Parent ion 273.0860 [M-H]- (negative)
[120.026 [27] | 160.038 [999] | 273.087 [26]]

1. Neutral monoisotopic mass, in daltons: 274.0929
2. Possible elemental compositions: C7H19FN4O2S2 (-0.3 ppm), C12H13F3N2O2 (+1.3 ppm), C7H14ClF3N6 (+4.4 ppm); 27 CHNOPSFCl formulas within 10 ppm
3. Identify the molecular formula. C12H13F3N2O2
4. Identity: N-[3-(trifluoromethyl)phenyl]morpholine-3-carboxamide
5. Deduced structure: c1ccc(NC(=O)C2COCCN2)cc1C(F)(F)F
6. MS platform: Bruker timsTOF Pro 2
7. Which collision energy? 40 eV
8. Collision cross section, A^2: 157.9
